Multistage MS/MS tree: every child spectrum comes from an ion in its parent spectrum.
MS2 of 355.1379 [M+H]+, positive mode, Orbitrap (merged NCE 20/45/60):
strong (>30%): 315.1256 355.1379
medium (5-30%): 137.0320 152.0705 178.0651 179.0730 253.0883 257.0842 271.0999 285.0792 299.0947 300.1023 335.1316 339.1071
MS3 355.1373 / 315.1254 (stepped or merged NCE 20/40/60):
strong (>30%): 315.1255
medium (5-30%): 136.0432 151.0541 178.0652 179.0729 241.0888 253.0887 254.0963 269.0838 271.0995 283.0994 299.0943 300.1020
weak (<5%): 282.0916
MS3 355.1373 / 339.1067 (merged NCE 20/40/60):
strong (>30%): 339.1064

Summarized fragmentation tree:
C16H18F3N4O2+, minus F2H2 gives C16H16FN4O2+
C16H18F3N4O2+, minus CH4 gives C15H14F3N4O2+
Q: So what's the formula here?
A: C16H17F3N4O2
Q: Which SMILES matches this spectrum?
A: COc1ccc(Nc2ncc(C(F)(F)F)c(NC3CC3)n2)cc1OC
